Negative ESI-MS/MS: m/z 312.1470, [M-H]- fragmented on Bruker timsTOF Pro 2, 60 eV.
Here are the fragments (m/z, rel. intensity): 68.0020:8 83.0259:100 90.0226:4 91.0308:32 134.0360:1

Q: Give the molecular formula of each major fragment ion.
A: 91.0308 C5H3N2-; 83.0259 C3H3N2O-; 68.0020 C2N2O-
Q: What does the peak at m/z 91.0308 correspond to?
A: C5H3N2-
Q: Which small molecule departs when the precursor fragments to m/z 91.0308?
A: C11H15N3O2
Q: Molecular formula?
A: C16H19N5O2
Q: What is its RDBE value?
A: 10
Q: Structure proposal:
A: Cc1nc(C2(NC(=O)c3cc(C#N)c[nH]3)CCCCCC2)no1
